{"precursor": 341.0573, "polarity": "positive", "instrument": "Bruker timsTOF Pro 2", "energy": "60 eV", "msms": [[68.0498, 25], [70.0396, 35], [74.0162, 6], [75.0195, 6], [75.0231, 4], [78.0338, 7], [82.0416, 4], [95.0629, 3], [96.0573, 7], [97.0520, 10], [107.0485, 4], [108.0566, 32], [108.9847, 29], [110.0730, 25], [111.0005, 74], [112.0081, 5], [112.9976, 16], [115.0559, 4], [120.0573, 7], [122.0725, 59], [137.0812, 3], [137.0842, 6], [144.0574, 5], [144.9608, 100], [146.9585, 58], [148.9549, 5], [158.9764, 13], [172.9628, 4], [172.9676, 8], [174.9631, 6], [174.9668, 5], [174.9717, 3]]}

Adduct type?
[M+H]+
What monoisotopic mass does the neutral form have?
340.0494
What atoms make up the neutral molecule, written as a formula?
C14H14Cl2N4O2
Structure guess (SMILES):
O=C(COc1cc(Cl)cc(Cl)c1)NCc1nncn1C1CC1
